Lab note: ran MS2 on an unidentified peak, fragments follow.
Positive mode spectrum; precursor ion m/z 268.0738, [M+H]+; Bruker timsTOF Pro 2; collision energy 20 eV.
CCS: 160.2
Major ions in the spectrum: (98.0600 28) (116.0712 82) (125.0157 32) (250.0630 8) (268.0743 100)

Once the [M+H]+ adduct is accounted for, M = 268.0738 - 1.0073 = 267.0665 Da.
Accurate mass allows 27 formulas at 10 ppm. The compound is C13H14ClNO3 (+1.1 ppm, 7 rings plus double bonds).
Which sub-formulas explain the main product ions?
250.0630 C13H13ClNO2+, loss of water (H2O)
125.0157 C7H6Cl+, loss of C6H9NO3; chlorobenzyl
116.0712 C5H10NO2+, loss of C8H5ClO
98.0600 C5H8NO+, loss of C8H7ClO2
Spectrum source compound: O=C(O)C1CCN(C(=O)Cc2cccc(Cl)c2)C1, C13H14ClNO3.
